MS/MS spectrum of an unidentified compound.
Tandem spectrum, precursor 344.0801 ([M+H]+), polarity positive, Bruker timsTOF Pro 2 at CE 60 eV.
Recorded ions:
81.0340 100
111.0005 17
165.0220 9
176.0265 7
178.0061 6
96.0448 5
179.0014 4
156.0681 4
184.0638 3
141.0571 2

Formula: C17H14ClN3O3
Groups: lactam, benzene ring, furan, aryl chloride
Name: 4-[3-(3-chlorophenyl)-1,2,4-oxadiazol-5-yl]-1-[(furan-2-yl)methyl]pyrrolidin-2-one
Smiles: O=C1CC(c2nc(-c3cccc(Cl)c3)no2)CN1Cc1ccco1
